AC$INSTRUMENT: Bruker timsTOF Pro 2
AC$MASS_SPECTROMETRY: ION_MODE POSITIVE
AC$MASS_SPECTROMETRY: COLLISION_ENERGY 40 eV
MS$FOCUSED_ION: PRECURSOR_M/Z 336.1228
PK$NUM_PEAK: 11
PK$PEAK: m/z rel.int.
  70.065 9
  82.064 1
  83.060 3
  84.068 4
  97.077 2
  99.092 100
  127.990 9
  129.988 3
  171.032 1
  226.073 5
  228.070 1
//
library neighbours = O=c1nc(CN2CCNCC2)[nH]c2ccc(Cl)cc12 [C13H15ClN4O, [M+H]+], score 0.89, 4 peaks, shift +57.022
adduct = [M+H]+
candidate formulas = C8H17F4N7OS (+1.1 ppm), C15H18ClN5O2 (+1.9 ppm), C12H24ClF2NO3S (+6.5 ppm), C8H14F5N7O2 (+7.8 ppm), C16H21N3OS2 (+8.7 ppm); 67 CHNOPSFCl formulas within 10 ppm
formula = C15H18ClN5O2
groups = amide, tertiary amine, piperazine, aryl chloride
smiles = C1CN(C(=O)c2cc(Cl)c[nH]2)CCN1Cc1noc(C2CC2)n1
